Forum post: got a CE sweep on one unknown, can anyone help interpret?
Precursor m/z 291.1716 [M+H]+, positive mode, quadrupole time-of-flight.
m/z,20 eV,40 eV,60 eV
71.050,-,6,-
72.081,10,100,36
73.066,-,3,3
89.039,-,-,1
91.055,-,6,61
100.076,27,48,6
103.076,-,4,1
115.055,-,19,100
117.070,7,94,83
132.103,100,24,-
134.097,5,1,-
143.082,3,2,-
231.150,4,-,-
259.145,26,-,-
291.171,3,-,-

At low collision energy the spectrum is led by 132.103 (C6H14NO2+); at high energy, 115.055 (C9H7+) takes over.
1. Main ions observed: 259.145 C15H19N2O2+, 132.103 C6H14NO2+, 117.070 C9H9+, 115.055 C9H7+, 100.076 C5H10NO+, 91.055 C7H7+, 72.081 C4H10N+
2. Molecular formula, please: C16H22N2O3
3. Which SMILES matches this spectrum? COC(=O)C(C)(C)CNC(=O)NC1Cc2ccccc2C1
